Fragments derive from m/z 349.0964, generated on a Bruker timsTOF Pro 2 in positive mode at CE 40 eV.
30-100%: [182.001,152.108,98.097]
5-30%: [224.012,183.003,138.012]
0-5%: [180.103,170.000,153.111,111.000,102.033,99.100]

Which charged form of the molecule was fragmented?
[M+H-NH3]+
Anyone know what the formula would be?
C17H20ClN3O4
Can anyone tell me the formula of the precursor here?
C17H18ClN2O4+
Putative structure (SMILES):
CN(C(=O)CCn1c(=O)oc2cc(Cl)ccc21)C1(C(N)=O)CCCC1
